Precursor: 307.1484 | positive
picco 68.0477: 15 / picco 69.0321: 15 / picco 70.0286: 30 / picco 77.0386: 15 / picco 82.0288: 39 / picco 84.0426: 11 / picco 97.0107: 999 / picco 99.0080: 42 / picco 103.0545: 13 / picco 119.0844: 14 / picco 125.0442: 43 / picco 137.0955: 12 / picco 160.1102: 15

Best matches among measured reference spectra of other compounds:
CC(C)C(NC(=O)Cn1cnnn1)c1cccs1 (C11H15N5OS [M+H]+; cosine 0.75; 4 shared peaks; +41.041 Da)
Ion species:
[M+H]+
Q: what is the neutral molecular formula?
C16H22N2O2S
Assigned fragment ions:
97.0107 C5H5S+; 82.0288 C4H4NO+
Compound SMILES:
CCC(CC)C(NC(=O)c1c(C)noc1C)c1cccs1
Any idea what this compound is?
N-[2-ethyl-1-(thiophen-2-yl)butyl]-3,5-dimethyl-1,2-oxazole-4-carboxamide
Instrument:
Bruker timsTOF Pro 2
CE:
60 eV
CCS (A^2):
177.1
